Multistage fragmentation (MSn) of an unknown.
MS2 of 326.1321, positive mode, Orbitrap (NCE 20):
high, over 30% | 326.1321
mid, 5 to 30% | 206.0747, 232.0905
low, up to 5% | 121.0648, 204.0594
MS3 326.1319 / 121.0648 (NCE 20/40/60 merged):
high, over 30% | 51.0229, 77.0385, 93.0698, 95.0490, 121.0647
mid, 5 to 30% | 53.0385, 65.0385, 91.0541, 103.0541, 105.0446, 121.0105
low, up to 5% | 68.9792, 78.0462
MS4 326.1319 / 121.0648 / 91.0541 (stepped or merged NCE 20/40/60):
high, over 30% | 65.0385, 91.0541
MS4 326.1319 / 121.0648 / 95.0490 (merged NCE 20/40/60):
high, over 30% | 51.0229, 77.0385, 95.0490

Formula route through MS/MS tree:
C18H20N3OS+, minus C10H11N3S gives C8H9O+, minus CH2O gives C7H7+
C18H20N3OS+, minus C10H11N3S gives C8H9O+, minus C2H2 gives C6H7O+
{"adduct": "[M+H]+", "formula": "C18H19N3OS", "smiles": "c1cccc(OCCSc2nnc(C)n2-c2cccc(C)c2)c1"}
